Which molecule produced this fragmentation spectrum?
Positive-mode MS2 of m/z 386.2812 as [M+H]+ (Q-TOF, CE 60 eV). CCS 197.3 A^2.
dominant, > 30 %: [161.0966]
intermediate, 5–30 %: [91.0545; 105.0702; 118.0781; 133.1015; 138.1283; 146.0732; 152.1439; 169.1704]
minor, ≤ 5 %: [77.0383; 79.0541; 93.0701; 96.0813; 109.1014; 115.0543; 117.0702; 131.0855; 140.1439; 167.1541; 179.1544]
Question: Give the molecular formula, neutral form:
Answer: C23H35N3O2
Question: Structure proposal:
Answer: C1C(C2CCN(C)CC2)CCN1C(=O)CNC(=O)c1ccc(C(C)(C)C)cc1
